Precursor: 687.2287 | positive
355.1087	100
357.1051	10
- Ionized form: [2M+Na]+
- Elemental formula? C17H20N2O3S
- MS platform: Bruker timsTOF Pro 2
- Which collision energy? 40 eV
- Collision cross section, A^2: 235.7
